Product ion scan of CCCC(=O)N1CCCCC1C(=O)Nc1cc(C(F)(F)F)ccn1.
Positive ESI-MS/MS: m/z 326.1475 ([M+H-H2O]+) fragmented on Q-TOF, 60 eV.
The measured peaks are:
68.0507; 3 | 111.0121; 2 | 112.0210; 2 | 126.0154; 16 | 139.0142; 4 | 146.0212; 100 | 158.0411; 3 | 199.0474; 2 | 200.0565; 3 | 215.0789; 5
CCS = 170.3
